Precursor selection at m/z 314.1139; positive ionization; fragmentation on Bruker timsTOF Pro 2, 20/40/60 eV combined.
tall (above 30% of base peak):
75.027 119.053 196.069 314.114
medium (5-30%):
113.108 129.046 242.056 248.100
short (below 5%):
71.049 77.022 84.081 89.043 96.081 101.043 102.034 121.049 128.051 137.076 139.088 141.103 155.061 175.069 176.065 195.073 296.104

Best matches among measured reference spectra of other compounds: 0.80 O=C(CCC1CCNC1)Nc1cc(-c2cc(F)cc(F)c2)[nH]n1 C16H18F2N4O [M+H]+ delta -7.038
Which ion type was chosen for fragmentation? [M+H]+
What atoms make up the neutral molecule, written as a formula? C14H17F2N3OS
Label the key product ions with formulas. 196.069 C9H8F2N3+, 119.053 C5H11OS+, 75.027 C3H7S+
Suggested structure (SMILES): CSC(CO)C(C)Nc1nc(C(F)F)nc2ccccc12
